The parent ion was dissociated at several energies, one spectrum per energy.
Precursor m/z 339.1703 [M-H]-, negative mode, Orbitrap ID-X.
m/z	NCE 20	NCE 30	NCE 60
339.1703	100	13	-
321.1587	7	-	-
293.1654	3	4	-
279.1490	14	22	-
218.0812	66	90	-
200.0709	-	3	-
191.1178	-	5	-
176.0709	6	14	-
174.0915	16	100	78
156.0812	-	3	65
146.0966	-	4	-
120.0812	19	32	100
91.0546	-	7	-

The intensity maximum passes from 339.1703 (C20H23N2O3-) at low energy to 120.0812 (C8H10N-) at high energy.
formula: C20H24N2O3
smiles: c1cc(C)c(NC(=O)CC(NCCc2ccccc2)C(=O)O)cc1C
